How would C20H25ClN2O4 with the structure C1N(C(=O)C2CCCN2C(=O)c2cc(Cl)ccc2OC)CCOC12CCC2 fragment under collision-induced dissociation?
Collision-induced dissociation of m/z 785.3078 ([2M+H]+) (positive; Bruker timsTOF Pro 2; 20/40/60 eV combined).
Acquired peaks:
intense [>30%]: 266.0570, 238.0633, 169.0049.
CCS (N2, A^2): 272.9
